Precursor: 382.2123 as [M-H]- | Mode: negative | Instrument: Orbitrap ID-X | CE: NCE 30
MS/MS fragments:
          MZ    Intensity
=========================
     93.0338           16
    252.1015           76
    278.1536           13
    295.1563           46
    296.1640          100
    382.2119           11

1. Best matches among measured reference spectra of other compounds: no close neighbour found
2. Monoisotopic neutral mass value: 383.2209
3. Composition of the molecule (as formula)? C22H29N3O3
4. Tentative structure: CC(Oc1ccc(C(=O)Nc2c(C(C)C)cccc2C(C)C)cc1)C(=O)NN
